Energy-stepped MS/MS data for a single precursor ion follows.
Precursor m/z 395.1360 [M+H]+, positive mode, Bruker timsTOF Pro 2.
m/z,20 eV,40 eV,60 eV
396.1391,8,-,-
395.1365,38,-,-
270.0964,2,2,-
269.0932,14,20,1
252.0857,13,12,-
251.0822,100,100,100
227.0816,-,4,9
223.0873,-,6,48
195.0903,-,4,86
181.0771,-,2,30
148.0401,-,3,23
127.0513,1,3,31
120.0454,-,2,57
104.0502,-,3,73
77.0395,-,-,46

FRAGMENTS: 269.0932 C15H13N2O3+; 251.0822 C15H11N2O2+; 223.0873 C14H11N2O+; 181.0771 C12H9N2+; 127.0513 C5H7N2O2+; 77.0395 C6H5+
FORMULA: C20H18N4O5
SMILES: Cc1ccc(-c2nn(-c3ccccc3)cc2C(=O)OCC(=O)N2CCNC2=O)o1
NAME: 2-oxo-2-(2-oxoimidazolidin-1-yl)ethyl 3-(5-methylfuran-2-yl)-1-phenyl-1H-pyrazole-4-carboxylate
